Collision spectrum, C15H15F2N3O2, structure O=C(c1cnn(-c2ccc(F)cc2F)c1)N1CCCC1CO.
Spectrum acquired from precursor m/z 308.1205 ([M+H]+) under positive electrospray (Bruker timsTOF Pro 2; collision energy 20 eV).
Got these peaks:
strong (>30%): 84.0809 [C5H10N+] 207.0366 [C10H5F2N2O+] 308.1206 [C15H16F2N3O2+]
weak (<5%): 290.1102 [C15H14F2N3O+]
